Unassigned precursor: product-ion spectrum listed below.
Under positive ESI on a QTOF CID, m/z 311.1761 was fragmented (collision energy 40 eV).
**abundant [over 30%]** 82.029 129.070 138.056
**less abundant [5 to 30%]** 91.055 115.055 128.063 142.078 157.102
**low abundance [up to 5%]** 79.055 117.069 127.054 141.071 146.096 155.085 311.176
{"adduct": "[M+H]+", "formula": "C19H22N2O2", "smiles": "CCc1onc(C)c1C(=O)N1Cc2ccccc2C2(CCC2)C1"}
